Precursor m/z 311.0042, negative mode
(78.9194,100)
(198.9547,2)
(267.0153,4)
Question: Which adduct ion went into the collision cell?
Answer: [M-H]-
Question: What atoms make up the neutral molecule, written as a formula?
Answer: C12H13BrN2O3
Question: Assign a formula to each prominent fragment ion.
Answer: 267.0153 C11H12BrN2O-, 78.9194 Br-
Question: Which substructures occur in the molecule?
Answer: carboxylic acid; amide; pyridine; pyrrolidine; aryl bromide
Question: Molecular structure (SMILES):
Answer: CC1(C(=O)O)CCN(C(=O)c2ccc(Br)cn2)C1
Question: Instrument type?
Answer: Bruker timsTOF Pro 2
Question: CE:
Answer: 40 eV
Question: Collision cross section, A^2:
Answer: 165.3
